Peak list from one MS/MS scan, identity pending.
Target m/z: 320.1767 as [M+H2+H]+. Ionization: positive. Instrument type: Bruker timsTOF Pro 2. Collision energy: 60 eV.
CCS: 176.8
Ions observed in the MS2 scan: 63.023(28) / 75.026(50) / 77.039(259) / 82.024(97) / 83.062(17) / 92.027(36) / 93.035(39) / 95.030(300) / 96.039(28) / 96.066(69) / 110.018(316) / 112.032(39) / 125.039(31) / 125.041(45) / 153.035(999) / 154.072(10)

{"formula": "C17H20FN3O2", "groups": "amide; methoxy; benzene ring; piperidine; pyrazole; aryl fluoride", "smiles": "COc1ccc(C(=O)N2CCCC(n3cc(C)cn3)C2)c(F)c1"}
